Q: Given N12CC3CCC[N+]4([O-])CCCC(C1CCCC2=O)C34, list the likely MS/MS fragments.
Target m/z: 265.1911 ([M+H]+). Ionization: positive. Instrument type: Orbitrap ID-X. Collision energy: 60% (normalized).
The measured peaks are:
S (over 30%): m/z 98.096 [C6H12N+] 120.081 [C8H10N+] 136.112 [C9H14N+] 148.112 [C10H14N+] 150.128 [C10H16N+] 205.134 [C12H17N2O+] 247.181 [C15H23N2O+]
M (5 to 30%): m/z 122.096 [C8H12N+] 133.089 [C9H11N+] 137.120 [C9H15N+] 161.084 [C10H11NO+] 176.107 [C11H14NO+]
